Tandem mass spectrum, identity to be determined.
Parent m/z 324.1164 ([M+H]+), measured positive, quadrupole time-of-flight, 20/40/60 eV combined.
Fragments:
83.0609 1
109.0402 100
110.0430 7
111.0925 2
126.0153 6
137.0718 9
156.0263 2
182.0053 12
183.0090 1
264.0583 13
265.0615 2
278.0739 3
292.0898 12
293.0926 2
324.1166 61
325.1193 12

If [M+H]+ is correct, the neutral compound is 324.1164 - 1.0073 = 323.1091 Da.
Candidates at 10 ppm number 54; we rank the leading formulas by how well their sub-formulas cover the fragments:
C15H15F2N3O3 +3.0 ppm, 86%
C10H16ClF2N7O +5.7 ppm, 86%
C10H21N5O3S2 +1.7 ppm, 83%
C9H16F2N7O2P +6.2 ppm, 80%
C18H14FN3O2 +6.6 ppm, 75%
Rather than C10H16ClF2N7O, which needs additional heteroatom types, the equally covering C15H15F2N3O3 is selected (+3.0 ppm, RDBE 9).
Subformula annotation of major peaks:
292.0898 C14H12F2N3O2+, loss of methanol (CH4O)
264.0583 C12H8F2N3O2+, loss of C3H8O
182.0053 C8H2F2NO2+, loss of C7H14N2O
126.0153 C6H2F2N+, loss of C9H14N2O3
109.0402 C5H5N2O+, loss of C10H11F2NO2
Everything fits methyl 2-(1-ethyl-3-methyl-1H-pyrazole-5-amido)-4,5-difluorobenzoate, C15H15F2N3O3, SMILES CCn1nc(C)cc1C(=O)Nc1cc(F)c(F)cc1C(=O)OC.
